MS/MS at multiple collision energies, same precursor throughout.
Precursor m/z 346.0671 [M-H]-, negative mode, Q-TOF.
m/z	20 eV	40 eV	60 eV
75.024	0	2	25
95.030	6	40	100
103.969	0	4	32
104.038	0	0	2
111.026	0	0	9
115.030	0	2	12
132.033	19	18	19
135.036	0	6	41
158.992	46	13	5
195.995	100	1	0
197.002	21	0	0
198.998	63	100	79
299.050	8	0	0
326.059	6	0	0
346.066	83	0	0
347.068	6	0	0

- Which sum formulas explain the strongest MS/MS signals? 158.992 C6H4FO2S-; 95.030 C6H4F-; 75.024 C6H3-
- What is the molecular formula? C16H14FN3O3S
- In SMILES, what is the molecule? O=S(=O)(Nc1nnc(CCc2ccccc2)o1)c1ccccc1F
